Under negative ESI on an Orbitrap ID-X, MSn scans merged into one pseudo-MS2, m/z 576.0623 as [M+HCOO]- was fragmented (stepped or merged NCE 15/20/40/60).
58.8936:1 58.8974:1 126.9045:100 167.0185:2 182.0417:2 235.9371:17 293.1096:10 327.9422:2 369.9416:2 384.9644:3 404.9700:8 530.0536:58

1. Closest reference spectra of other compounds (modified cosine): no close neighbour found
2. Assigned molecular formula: C21H21F3IN3O2
3. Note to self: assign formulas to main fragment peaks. 530.0536 C21H20F3IN3O2-; 235.9371 C6H4FIN-; 126.9045 I-
4. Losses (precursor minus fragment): CH2O2 (formic acid from the adduct) to 530.0536
5. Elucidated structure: O=C(c1ccc(F)c(F)c1Nc1ccc(I)cc1F)N1CC(O)(C2CCCCN2)C1
6. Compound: Cobimetinib
